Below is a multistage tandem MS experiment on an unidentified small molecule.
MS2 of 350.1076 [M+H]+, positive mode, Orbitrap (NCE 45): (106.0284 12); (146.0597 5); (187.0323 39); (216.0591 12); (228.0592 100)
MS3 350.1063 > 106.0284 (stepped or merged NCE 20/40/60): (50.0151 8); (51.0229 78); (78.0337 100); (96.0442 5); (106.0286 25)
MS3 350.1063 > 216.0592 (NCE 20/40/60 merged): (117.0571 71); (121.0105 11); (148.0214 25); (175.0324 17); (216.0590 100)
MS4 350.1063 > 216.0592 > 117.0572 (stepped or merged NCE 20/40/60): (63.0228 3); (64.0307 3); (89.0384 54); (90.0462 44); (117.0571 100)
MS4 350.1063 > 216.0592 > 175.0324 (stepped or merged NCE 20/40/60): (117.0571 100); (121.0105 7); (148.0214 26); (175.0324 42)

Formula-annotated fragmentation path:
C18H16N5OS+ -(C12H12N4S)-> C6H4NO+
C18H16N5OS+ -(C7H6N2O)-> C11H10N3S+ -(C2H3N)-> C9H7N2S+
FORMULA: C18H15N5OS
SMILES: Cc1nn2c(CNC(=O)c3cccnc3)c(-c3ccccc3)nc2s1
NAME: N-({2-METHYL-6-PHENYLIMIDAZO[2,1-B][1,3,4]THIADIAZOL-5-YL}METHYL)PYRIDINE-3-CARBOXAMIDE
